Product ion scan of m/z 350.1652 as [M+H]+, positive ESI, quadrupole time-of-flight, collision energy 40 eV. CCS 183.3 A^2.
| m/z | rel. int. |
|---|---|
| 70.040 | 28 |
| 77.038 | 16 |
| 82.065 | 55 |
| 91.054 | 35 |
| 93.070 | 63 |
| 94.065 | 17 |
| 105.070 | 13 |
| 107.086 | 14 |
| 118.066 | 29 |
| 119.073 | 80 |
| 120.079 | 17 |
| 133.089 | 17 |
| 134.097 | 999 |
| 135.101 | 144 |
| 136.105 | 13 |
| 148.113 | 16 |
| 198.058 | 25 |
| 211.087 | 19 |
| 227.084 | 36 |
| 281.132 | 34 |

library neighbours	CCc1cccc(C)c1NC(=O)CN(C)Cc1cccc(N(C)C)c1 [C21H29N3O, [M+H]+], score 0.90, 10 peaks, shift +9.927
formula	C16H23N5O2S
smiles	Cc1ccc(S(=O)(=O)N2CCC(n3cncn3)CC2)cc1N(C)C
name	N,N,2-trimethyl-5-{[4-(1H-1,2,4-triazol-1-yl)piperidin-1-yl]sulfonyl}aniline
